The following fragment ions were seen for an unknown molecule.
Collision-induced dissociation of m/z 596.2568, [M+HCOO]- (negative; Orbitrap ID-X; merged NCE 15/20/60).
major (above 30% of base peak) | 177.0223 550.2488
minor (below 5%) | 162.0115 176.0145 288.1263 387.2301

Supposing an [M+HCOO]- ion, M works out to 596.2568 - 44.9982 = 551.2586 Da.
Against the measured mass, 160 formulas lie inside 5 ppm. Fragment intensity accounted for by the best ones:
C25H36F2N7O3P +0.1 ppm, 100%
C34H34FN3O3 +0.3 ppm, 100%
C31H39Cl2N5 +0.6 ppm, 100%
C32H36F3N3S +0.7 ppm, 100%
C24H32F3N9O3 +1.0 ppm, 100%
Candidate C31H39Cl2N5 preferred (+0.6 ppm, RDBE 14); candidates such as C34H34FN3O3 achieve the same coverage only with more heteroatom kinds.
Fragment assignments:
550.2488 C31H38Cl2N5-, loss of formic acid from the adduct (CH2O2)
177.0223 C9H6ClN2-, loss of C23H34ClN3O2
162.0115 C9H5ClN-, loss of C23H35ClN4O2
Structure: CN(CCCCCCNc1ccnc2cc(Cl)ccc12)CCCCCCNc1ccnc2cc(Cl)ccc12 (C31H39Cl2N5).
